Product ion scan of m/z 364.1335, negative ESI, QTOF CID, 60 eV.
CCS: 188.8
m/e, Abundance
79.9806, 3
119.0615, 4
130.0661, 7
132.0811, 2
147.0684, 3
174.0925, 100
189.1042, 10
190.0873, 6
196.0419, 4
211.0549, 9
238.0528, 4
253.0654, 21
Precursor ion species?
[M-H]-
Monoisotopic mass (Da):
365.1409
Give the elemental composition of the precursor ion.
C17H22N3O4S-
Fragment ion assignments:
253.0654 C11H13N2O3S-; 238.0528 C11H12NO3S-; 211.0549 C9H11N2O2S-; 174.0925 C11H12NO-; 130.0661 C9H8N-
m/z 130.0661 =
C9H8N-
Fragment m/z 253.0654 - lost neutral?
C6H9NO
State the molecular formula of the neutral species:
C17H23N3O4S
What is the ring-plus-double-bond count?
8
Which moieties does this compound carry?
amide; lactam; sulfonamide; benzene ring
Structure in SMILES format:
CC(=O)N1CCCc2cc(S(=O)(=O)NC3CCCCNC3=O)ccc21
Identify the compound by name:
1-acetyl-N-(2-oxoazepan-3-yl)-1,2,3,4-tetrahydroquinoline-6-sulfonamide
